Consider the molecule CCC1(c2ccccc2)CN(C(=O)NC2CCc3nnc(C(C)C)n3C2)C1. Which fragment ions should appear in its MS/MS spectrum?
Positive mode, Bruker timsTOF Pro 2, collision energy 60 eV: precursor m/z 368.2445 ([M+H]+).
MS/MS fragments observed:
91.055 = 21.6 C7H7+, 122.072 = 4.0 C6H8N3+, 124.087 = 3.8 C6H10N3+, 125.095 = 21.9, 138.103 = 5.2 C7H12N3+, 148.087 = 4.5 C8H10N3+, 149.095 = 5.9, 162.103 = 3.1 C9H12N3+, 164.119 = 25.8 C9H14N3+, 191.093 = 21.8 C9H11N4O+, 192.101 = 17.3 C9H12N4O+, 207.124 = 100.0 C10H15N4O+
CCS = 195.3
